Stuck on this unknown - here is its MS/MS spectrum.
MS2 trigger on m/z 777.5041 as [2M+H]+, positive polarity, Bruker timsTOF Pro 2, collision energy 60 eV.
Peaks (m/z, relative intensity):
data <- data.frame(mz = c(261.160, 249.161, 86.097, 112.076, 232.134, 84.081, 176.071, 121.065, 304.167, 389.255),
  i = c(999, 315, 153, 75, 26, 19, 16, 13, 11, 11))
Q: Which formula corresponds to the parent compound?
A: C21H32N4O3
Q: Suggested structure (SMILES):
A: COc1cc(CNC(=O)N2CCC(C)C2)ccc1CNC(=O)N1CCC(C)C1
